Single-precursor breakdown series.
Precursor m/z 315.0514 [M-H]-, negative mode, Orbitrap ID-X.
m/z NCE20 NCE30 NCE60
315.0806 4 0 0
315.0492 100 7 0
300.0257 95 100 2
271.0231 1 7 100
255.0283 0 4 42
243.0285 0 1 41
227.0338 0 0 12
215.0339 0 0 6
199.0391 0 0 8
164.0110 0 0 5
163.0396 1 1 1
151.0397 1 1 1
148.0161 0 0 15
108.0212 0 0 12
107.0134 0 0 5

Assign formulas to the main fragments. 300.0257 C15H8O7-; 271.0231 C14H7O6-; 255.0283 C14H7O5-; 148.0161 C8H4O3-; 108.0212 C6H4O2-. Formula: C16H12O7. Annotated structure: c1c(O)cc2oc(-c3ccc(O)c(O)c3)c(OC)c(=O)c2c1O. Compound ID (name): 3-O-Methylquercetin. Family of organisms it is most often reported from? Asteraceae.
